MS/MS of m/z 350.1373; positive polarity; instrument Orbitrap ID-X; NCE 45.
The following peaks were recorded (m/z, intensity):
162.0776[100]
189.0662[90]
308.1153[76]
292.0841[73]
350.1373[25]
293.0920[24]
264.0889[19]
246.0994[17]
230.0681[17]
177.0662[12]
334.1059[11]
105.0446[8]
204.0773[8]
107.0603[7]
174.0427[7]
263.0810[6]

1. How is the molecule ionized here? [M+H]+
2. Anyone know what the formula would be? C17H15N7O2
3. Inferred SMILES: COc1cc2ncnc(-n3nc(-c4ccccn4)nc3N)c2cc1OC
